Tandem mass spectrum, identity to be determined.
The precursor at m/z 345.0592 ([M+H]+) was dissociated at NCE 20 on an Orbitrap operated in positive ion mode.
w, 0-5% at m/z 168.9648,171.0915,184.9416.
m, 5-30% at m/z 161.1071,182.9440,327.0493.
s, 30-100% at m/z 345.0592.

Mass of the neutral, [M+H]+ basis: 345.0592 - 1.0073 = 344.0519 Da
Elemental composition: C17H17BrN2O, -1.5 ppm, RDBE 10.
Interpretation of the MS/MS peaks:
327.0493 C17H16BrN2+, loss of water (H2O)
182.9440 C7H4BrO+, loss of C10H14N2
161.1071 C10H13N2+, loss of C7H5BrO
Substructure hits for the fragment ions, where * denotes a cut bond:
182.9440 *C(=O)c1ccccc1Br
161.1071 *Nc1ccccc1N1CCCC1
Identity: 2-bromo-N-(2-pyrrolidin-1-ylphenyl)benzamide, C17H17BrN2O, structure O=C(Nc1ccccc1N1CCCC1)c1ccccc1Br.
Remember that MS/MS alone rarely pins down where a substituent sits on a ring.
